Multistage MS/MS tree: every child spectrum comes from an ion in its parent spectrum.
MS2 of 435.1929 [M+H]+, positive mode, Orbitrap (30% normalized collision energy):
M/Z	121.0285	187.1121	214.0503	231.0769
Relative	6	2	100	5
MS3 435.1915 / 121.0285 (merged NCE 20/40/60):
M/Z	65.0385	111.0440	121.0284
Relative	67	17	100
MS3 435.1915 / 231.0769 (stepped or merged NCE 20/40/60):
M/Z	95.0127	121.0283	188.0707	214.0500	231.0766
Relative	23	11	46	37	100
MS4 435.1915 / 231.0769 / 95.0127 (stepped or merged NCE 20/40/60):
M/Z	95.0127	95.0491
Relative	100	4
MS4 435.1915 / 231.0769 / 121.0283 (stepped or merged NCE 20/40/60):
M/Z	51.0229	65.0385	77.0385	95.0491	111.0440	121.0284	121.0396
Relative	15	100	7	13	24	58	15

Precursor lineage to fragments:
C25H27N2O5+, minus C18H22N2O3 gives C7H5O2+
C25H27N2O5+, minus C13H16O2 gives C12H11N2O3+, minus C7H8N2O gives C5H3O2+
C25H27N2O5+, minus C13H16O2 gives C12H11N2O3+, minus C5H6N2O gives C7H5O2+
Predicted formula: C25H26N2O5
How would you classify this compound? Anilides
Propose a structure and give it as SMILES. COc1ccc(C2(CNC(=O)c3ccc(NC(=O)c4ccco4)cc3)CCOCC2)cc1
Common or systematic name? JW 55
